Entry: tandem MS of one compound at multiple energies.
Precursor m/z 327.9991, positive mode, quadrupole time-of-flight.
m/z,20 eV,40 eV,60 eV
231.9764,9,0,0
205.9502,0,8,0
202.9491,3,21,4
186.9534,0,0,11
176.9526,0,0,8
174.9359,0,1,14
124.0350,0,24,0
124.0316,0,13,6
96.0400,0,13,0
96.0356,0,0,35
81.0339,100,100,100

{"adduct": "[M+H]+", "formula": "C13H11BrFNO3", "name": "2-(4-bromo-2-fluorophenoxy)-N-[(furan-2-yl)methyl]acetamide", "smiles": "c1(Br)ccc(OCC(=O)NCc2ccco2)c(F)c1"}
